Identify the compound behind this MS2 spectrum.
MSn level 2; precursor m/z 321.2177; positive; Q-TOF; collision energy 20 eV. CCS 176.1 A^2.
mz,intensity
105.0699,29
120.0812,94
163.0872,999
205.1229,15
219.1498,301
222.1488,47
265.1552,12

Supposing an [M+H]+ ion, M works out to 321.2177 - 1.0073 = 320.2104 Da.
Searched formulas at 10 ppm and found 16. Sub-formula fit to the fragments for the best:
C18H28N2O3 +1.3 ppm, 100%
C12H29N6O2P +4.6 ppm, 25%
C11H25FN8O2 +6.2 ppm, 24%
C14H24N8O +9.7 ppm, 98%
Product-ion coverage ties C18H28N2O3 with C14H24N8O; formula assigned as C18H28N2O3 (+1.3 ppm, RDBE 6).
Explaining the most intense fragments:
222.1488 C13H20NO2+, loss of C5H9NO
219.1498 C13H19N2O+, loss of C5H10O2
163.0872 C9H11N2O+, loss of C9H18O2
120.0812 C8H10N+, loss of C10H19NO3
Bond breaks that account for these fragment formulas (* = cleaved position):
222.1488 *NCc1cccc(COC2CCOCC2)c1
219.1498 *Cc1cccc(CNC(=O)NC(C)(C)C)c1
163.0872 *Cc1cccc(CNC(=O)N*)c1
120.0812 *Cc1cccc(CN*)c1
This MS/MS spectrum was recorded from CC(C)(C)NC(=O)NCc1cccc(COC2CCOCC2)c1, which has the formula C18H28N2O3.
